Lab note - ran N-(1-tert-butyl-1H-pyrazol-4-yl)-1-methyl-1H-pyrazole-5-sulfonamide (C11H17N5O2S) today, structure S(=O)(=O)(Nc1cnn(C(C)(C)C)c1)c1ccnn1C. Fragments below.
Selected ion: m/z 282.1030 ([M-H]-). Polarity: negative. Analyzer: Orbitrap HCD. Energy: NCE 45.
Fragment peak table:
54.0345 3 / 81.0454 21 "C4H5N2-" / 145.0075 100 "C4H5N2O2S-" / 225.0328 23 "C7H7N5O2S-" / 226.0406 16 "C7H8N5O2S-" / 282.1037 5 "C11H16N5O2S-"
